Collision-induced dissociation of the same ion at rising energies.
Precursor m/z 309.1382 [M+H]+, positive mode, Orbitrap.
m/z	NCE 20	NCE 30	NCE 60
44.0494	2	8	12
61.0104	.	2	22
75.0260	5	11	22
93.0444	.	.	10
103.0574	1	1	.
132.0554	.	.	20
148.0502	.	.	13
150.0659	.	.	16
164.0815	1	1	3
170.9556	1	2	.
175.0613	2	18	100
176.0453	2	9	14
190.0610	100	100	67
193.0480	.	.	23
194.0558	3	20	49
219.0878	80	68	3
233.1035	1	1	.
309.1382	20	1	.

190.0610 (C9H8N3O2+) dominates at low energy and 175.0613 (C8H7N4O+) at high energy.
{"fragments": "219.0878 C10H11N4O2+; 190.0610 C9H8N3O2+; 176.0453 C8H6N3O2+; 175.0613 C8H7N4O+; 150.0659 C7H8N3O+; 148.0502 C7H6N3O+; 132.0554 C7H6N3+; 75.0260 C3H7S+", "formula": "C14H20N4O2S", "smiles": "COc1c(C(=O)NCCSC(C)C)cnc2c1cnn2C"}
